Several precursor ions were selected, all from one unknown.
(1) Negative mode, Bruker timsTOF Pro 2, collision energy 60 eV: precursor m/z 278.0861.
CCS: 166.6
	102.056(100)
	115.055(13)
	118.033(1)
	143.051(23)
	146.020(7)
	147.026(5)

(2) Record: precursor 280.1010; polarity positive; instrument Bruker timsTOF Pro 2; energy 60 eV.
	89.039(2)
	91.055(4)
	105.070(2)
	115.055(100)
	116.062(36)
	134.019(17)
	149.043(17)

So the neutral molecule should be 279.0934 from 278.0861 as [M-H]-; 279.0937 from 280.1010 as [M+H]+.
{"formula": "C14H17NO3S", "fragments": "from the [M-H]- precursor, 147.026 C9H7S-; 146.020 C9H6S-; 143.051 C10H7O-; 115.055 C9H7-; 102.056 C4H8NO2-", "smiles": "CC(C(=O)O)N(C)C(=O)C1SCCc2ccccc21"}
